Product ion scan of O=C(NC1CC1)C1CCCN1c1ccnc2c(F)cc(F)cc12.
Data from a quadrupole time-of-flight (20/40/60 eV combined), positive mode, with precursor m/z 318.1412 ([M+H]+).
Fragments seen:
mz,intensity
165.0396,9
179.0551,48
185.0523,3
192.0616,4
193.0592,3
205.0582,46
207.0761,4
233.0895,5
234.0964,4
318.1435,100
CCS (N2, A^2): 168.9
